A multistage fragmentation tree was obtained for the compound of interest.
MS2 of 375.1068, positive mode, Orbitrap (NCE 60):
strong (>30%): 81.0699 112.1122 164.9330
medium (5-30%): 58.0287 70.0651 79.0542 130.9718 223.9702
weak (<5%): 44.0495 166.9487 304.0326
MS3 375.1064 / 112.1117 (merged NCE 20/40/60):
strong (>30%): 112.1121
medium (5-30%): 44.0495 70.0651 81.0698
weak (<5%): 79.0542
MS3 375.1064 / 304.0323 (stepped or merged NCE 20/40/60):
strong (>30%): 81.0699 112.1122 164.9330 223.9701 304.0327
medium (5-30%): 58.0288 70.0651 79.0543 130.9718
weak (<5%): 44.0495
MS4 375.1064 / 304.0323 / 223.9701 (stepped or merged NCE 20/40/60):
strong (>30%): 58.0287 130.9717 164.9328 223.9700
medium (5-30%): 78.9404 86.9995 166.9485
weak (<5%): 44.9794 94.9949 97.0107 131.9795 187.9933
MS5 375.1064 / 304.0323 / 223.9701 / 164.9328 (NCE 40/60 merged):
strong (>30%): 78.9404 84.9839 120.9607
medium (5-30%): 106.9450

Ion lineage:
C17H25Cl2N2OS+, minus C10H11Cl2NOS gives C7H14N+
C17H25Cl2N2OS+, minus C4H9N gives C13H16Cl2NOS+, minus C6H8 gives C7H8Cl2NOS+, minus C2H5NO gives C5H3Cl2S+
ADDUCT	[M+H]+
FORMULA	C17H24Cl2N2OS
SMILES	CN(C(=O)Cc1cc(Cl)sc1Cl)C1CCCCC1N1CCCC1
